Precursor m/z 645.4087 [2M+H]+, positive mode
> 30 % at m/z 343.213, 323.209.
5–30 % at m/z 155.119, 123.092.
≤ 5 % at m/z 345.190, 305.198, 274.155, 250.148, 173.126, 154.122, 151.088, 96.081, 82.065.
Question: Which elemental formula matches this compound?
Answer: C16H26N4O3
Question: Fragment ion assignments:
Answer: 323.209 C16H27N4O3+, 155.119 C8H15N2O+, 123.092 C7H11N2+
Question: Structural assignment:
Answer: c1(CC(=O)N2CCCC(O)(CC(=O)NC)C2)c(C)nn(C)c1C
Question: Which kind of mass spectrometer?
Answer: Bruker timsTOF Pro 2
Question: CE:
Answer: 20/40/60 eV combined
Question: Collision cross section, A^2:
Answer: 251.0
